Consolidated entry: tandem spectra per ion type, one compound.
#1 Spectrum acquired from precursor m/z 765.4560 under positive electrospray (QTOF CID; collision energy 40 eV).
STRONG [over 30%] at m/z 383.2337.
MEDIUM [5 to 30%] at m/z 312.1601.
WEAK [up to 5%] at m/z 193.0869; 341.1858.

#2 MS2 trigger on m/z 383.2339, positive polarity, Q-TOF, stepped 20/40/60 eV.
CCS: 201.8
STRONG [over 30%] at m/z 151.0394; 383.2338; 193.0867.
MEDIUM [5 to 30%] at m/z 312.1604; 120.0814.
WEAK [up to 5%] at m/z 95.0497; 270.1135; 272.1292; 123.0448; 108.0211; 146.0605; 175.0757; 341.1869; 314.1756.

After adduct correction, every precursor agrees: 382.2244 from 765.4560 as [2M+H]+; 382.2266 from 383.2339 as [M+H]+.
formula: C23H30N2O3
fragments: from the [M+H]+ precursor, 312.1604 C19H22NO3+; 193.0867 C11H13O3+; 151.0394 C8H7O3+; 120.0814 C8H10N+; 95.0497 C6H7O+
name: 4-methoxy-N-{2-methyl-5-[(pyrrolidin-1-yl)methyl]phenyl}-2-(propan-2-yloxy)benzamide
smiles: COc1ccc(C(=O)Nc2cc(CN3CCCC3)ccc2C)c(OC(C)C)c1
